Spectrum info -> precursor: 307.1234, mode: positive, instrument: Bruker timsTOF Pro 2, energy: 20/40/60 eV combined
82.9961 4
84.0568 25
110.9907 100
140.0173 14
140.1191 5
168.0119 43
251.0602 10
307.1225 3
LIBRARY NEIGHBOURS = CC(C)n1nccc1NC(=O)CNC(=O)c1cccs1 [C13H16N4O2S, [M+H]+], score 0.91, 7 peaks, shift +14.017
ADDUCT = [M+H]+
CANDIDATE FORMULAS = C12H23N2O3PS (-1.9 ppm), C14H18N4O2S (+3.5 ppm), C8H21Cl2FN6O (+7.6 ppm), C13H17F3N2O3 (-9.8 ppm); 44 CHNOPSFCl formulas within 10 ppm
FORMULA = C14H18N4O2S
FRAGMENTS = 168.0119 C7H6NO2S+, 110.9907 C5H3OS+, 84.0568 C3H6N3+
SMILES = CC(C)(C)n1cc(NC(=O)CNC(=O)c2ccsc2)cn1
